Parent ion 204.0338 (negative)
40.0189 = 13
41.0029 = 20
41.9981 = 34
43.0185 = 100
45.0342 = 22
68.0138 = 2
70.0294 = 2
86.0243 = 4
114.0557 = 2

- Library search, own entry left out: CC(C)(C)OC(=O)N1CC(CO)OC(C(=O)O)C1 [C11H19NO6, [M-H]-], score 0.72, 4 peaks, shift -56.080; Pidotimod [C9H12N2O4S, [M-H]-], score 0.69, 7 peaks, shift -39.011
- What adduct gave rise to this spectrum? [M-H]-
- Proposed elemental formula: C7H11NO4S
- Chemical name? Telmesteine
- Top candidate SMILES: CCOC(=O)N1CSCC1C(=O)O
- Instrument: Orbitrap ID-X
- Collision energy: 60% (normalized)
